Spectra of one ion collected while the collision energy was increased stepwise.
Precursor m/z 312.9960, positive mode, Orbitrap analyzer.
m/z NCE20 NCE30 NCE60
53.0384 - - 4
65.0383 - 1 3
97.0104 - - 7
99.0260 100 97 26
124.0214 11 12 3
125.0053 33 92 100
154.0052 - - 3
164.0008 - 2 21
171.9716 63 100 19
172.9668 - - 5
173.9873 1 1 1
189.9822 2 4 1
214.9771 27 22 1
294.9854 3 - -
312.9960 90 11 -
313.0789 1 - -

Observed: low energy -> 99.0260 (C5H7S+) base peak; high energy -> 125.0053 (C6H5OS+) base peak.
Question: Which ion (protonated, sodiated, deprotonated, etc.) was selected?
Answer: [M+H]+
Question: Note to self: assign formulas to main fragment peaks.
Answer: 214.9771 C8H5Cl2N2O+, 171.9716 C7H4Cl2N+, 125.0053 C6H5OS+, 124.0214 C6H6NS+, 99.0260 C5H7S+
Question: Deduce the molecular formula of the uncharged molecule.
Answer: C13H10Cl2N2OS
Question: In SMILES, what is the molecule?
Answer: Cc1ccsc1C(=O)NN=Cc1c(Cl)cccc1Cl
Question: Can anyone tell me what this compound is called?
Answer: N'-(2,6-dichlorobenzylidene)-3-methyl-2-thiophenecarbohydrazide
